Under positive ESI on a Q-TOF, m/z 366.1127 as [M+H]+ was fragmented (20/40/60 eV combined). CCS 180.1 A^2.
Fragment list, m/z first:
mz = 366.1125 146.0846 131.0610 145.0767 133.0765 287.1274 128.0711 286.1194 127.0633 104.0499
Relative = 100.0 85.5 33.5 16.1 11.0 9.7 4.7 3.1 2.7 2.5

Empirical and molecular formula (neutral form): C16H19N3O5S
Propose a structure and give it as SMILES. C1CCC(C(=O)O)N1C(=O)Cn1c(CS(C)(=O)=O)nc2ccccc21
